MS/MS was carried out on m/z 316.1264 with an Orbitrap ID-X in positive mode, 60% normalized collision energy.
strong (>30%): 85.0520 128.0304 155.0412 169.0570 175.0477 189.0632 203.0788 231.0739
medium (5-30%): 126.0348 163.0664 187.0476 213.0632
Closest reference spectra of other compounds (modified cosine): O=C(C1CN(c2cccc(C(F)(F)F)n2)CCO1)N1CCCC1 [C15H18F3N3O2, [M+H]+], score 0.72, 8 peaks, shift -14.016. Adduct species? [M+H]+. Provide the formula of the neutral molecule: C14H16F3N3O2. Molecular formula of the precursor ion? C14H17F3N3O2+. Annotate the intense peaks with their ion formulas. 231.0739 C10H10F3N2O+, 203.0788 C9H10F3N2+, 175.0477 C7H6F3N2+, 169.0570 C8H7F2N2+, 85.0520 C4H7NO+. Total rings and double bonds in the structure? 7. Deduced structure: O=C(NC1CC1)C1CN(c2ncccc2C(F)(F)F)CCO1.
